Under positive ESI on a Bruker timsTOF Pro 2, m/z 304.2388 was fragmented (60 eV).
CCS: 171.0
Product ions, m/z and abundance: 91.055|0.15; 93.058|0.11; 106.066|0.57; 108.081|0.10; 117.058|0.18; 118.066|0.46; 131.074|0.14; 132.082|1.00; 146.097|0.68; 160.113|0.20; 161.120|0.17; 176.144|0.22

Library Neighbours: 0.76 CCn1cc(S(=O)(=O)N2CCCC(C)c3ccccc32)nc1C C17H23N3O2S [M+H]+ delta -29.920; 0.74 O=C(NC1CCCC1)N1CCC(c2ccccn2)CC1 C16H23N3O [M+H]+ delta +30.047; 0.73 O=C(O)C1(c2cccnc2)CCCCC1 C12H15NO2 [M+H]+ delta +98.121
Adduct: [M+H]+
Candidate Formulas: C18H29N3O (+1.5 ppm), C16H34NO2P (-3.9 ppm), C11H26FN9 (+6.6 ppm), C15H33N3OS (-9.6 ppm); 6 CHNOPSFCl formulas within 10 ppm
Formula: C18H29N3O
Fragments: 176.144 C12H18N+, 161.120 C11H15N+, 160.113 C11H14N+, 146.097 C10H12N+, 132.082 C9H10N+, 118.066 C8H8N+, 117.058 C8H7N+, 106.066 C7H8N+
Diagnostic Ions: 91.055 = benzyl/tropylium
Smiles: C1CCC(C(N)=O)CN1Cc1ccccc1NC(C)C(C)C
